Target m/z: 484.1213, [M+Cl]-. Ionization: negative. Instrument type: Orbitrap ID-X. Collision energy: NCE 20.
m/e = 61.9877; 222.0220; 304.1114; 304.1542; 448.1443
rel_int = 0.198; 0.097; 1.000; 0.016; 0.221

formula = C23H23N5O3S
precursor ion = C23H23ClN5O3S-
fragments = 448.1443 C23H22N5O3S-
rdbe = 15
name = N-(3-CYANOPHENYL)-4-(4-METHYL-1,1-DIOXIDO-5-PHENYL-3-ISOTHIAZOLYL)-1,4-DIAZEPANE-1-CARBOXAMIDE
smiles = CC1=C(c2ccccc2)S(=O)(=O)N=C1N1CCCN(C(=O)Nc2cccc(C#N)c2)CC1
